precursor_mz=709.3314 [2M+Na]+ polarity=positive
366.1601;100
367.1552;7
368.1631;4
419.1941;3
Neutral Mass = 343.1696
Formula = C19H22FN3O2
Instrument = Bruker timsTOF Pro 2
Collision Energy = 40 eV
Ccs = 247.3
